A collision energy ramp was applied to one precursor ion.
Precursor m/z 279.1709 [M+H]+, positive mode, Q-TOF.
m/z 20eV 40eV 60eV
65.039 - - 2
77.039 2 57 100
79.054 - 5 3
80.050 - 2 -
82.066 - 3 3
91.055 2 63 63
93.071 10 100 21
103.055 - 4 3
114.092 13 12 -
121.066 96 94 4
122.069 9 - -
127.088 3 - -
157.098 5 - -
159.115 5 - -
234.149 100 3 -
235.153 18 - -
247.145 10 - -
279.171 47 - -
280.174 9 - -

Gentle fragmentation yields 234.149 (C14H20NO2+) as the main ion, while stronger fragmentation makes 77.039 (C6H5+) the main ion.
Question: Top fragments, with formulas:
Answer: 247.145 C14H19N2O2+; 234.149 C14H20NO2+; 121.066 C8H9O+; 114.092 C6H12NO+; 93.071 C7H9+; 91.055 C7H7+; 77.039 C6H5+
Question: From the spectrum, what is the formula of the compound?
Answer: C15H22N2O3
Question: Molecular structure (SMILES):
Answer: COCC1(C(N)=O)CCCN1Cc1ccc(CO)cc1
